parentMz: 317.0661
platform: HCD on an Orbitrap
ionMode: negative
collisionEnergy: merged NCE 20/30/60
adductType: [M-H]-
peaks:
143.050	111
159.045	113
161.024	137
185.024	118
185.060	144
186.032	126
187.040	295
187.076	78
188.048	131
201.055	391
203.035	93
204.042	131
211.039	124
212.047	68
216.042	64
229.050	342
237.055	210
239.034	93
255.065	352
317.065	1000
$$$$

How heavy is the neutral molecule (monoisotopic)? 318.0740
Identify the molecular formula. C16H14O7
Degrees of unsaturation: 10
State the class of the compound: Naphthopyrans / Naphthopyranones
Biosynthetic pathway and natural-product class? Polyketides; Naphthalenes
Can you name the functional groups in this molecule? carboxylic acid, ketone, phenol, benzene ring, epoxide
Structure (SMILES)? CC1OC(CC(=O)O)CC23OC12C(=O)c1c(O)cccc1C3=O
What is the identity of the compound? Nanaomycin E
Usual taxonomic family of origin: Streptomycetaceae
